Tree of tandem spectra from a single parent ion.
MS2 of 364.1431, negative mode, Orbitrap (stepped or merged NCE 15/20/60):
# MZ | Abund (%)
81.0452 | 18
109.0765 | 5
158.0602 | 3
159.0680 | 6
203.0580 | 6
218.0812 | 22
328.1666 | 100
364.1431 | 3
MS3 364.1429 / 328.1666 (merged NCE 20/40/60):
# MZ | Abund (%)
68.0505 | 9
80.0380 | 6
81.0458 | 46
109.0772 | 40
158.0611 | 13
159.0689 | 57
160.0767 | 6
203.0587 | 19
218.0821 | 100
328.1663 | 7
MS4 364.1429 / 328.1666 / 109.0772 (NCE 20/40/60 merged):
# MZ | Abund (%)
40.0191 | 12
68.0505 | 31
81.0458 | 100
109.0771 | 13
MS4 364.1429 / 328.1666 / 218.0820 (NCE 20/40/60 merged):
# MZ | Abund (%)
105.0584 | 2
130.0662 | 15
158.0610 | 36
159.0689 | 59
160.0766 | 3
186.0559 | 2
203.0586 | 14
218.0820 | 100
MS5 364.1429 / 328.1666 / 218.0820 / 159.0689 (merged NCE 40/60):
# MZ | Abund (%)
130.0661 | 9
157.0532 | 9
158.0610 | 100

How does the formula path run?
C18H23ClN3O3-, minus ClH gives C18H22N3O3-, minus C12H13NO3 gives C6H9N2-
C18H23ClN3O3-, minus ClH gives C18H22N3O3-, minus C6H10N2 gives C12H12NO3-, minus C2H3O2 gives C10H9NO-
1. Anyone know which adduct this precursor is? [M+Cl]-
2. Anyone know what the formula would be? C18H23N3O3
3. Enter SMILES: CCn1cc(C2C(C(=O)OC)=C(C)NC3=C2C(=O)CCC3)c(C)n1
